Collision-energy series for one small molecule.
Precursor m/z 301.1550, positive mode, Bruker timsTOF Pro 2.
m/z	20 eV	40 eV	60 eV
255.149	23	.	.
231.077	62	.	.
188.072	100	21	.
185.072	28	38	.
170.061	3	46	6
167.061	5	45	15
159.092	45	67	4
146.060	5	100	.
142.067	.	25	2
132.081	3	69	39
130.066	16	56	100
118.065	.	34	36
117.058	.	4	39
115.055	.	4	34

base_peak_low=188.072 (C11H10NO2+); base_peak_high=130.066 (C9H8N+)
Adduct: [M+H]+
Fragments: 255.149 C16H19N2O+; 231.077 C12H11N2O3+; 188.072 C11H10NO2+; 185.072 C11H9N2O+; 170.061 C11H8NO+; 167.061 C11H7N2+; 159.092 C10H11N2+; 146.060 C9H8NO+
Formula: C17H20N2O3
Smiles: CC(C(=O)NC(Cc1c[nH]c2ccccc12)C(=O)O)C1CC1
